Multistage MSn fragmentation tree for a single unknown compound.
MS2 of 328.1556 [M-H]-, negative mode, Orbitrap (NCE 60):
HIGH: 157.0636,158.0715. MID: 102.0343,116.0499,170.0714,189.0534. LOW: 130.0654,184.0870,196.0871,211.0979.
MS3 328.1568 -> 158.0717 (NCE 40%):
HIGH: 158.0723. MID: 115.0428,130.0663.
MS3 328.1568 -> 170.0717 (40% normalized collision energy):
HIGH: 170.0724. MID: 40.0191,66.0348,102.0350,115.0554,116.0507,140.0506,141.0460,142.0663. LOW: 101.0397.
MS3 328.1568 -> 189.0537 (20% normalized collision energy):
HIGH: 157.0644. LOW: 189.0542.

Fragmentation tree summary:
C20H18N5- -(C11H10N2)-> C9H8N3-
C20H18N5- -(C10H10N2)-> C10H8N3-
FORMULA: C20H19N5
SMILES: n1c(-c2ccccc2)n[nH]c1C1CCCN1Cc1ccc(C#N)cc1
